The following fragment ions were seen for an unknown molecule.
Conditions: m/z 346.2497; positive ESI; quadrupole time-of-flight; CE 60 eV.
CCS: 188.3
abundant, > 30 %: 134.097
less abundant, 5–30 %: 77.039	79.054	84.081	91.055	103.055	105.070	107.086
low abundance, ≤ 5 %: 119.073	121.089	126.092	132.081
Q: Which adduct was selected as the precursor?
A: [M+H]+
Q: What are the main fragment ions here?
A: 134.097 C9H12N+, 105.070 C8H9+, 84.081 C5H10N+
Q: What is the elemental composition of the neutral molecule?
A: C20H31N3O2
Q: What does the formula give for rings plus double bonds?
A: 7
Q: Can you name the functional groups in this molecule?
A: amide; aniline nitrogen; benzene ring; piperidine
Q: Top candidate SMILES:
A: CC(=O)N1CCC(NC(=O)CN(c2cc(C)ccc2C)C(C)C)CC1
Q: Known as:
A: N-(1-acetylpiperidin-4-yl)-2-[(2,5-dimethylphenyl)(propan-2-yl)amino]acetamide
